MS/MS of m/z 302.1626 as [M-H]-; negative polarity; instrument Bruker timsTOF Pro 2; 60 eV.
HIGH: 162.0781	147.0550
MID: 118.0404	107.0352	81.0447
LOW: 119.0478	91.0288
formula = C15H21N5O2
groups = amide; alcohol; imidazole; pyrazole
smiles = Cn1ccnc1-c1cc(NC(=O)CC2(O)CCCCC2)[nH]n1
